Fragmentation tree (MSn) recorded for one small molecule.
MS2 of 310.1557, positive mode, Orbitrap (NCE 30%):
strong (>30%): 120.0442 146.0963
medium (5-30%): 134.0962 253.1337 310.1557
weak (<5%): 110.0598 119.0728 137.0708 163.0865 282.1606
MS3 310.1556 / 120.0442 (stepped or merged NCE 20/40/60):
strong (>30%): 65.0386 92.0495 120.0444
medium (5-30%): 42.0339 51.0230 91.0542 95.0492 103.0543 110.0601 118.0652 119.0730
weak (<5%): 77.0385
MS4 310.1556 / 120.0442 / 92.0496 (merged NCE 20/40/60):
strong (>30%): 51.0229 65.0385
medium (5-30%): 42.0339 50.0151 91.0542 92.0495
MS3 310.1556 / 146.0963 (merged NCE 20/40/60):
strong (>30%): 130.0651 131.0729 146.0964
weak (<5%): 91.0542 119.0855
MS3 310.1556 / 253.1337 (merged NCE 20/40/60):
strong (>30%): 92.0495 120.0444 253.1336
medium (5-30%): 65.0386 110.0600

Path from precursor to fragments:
C18H20N3O2+, minus C11H14N2O gives C7H6NO+, minus CO gives C6H6N+
C18H20N3O2+, minus C8H8N2O2 gives C10H12N+
C18H20N3O2+, minus C2H3NO gives C16H17N2O+
Q: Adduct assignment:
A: [M+H]+
Q: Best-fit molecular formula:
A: C18H19N3O2
Q: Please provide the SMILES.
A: Cc1ccc(N2CCN(C(=O)c3ccc(C)nc3)CC2=O)cc1
